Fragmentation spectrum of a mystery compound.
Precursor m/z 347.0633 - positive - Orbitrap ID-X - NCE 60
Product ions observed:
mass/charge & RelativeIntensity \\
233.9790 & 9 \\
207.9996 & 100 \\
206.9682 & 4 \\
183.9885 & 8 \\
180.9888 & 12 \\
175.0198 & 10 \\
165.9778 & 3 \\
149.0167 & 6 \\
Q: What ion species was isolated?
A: [M+H]+
Q: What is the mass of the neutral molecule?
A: 346.0558
Q: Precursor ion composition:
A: C15H15N4O2S2+
Q: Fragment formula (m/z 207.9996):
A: C8H6N3S2+
Q: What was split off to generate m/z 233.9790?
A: C6H11NO
Q: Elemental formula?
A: C15H14N4O2S2
Q: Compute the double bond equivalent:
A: 11
Q: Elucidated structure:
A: C=CC1OCCC1NC(=O)Nc1nc2ccc3scnc3c2s1
